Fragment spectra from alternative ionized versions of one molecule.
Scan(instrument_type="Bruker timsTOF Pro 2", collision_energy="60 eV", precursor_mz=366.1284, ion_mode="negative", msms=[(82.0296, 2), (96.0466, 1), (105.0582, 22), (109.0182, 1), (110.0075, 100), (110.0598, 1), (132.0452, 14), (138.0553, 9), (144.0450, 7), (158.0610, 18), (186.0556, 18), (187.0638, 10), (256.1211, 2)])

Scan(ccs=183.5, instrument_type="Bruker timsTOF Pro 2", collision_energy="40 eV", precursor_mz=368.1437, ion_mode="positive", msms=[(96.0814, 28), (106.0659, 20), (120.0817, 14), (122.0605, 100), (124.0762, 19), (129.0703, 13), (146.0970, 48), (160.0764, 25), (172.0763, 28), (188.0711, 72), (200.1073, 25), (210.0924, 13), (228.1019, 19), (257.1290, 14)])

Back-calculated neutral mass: 367.1357 from 366.1284 as [M-H]-; 367.1364 from 368.1437 as [M+H]+.
Formula: C20H21N3O2S
Fragments: from the [M-H]- precursor, 186.0556 C11H8NO2-, 158.0610 C10H8NO-, 132.0452 C8H6NO-, 110.0075 C5H4NS-, 105.0582 C7H7N-
Smiles: C1CC1N1CC(C(=O)Nc2cccc(CSc3ccccn3)c2)CC1=O
